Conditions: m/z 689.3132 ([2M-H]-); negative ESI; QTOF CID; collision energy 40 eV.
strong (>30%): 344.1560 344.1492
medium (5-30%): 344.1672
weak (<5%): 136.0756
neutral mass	345.1601
formula	C17H20FN5O2
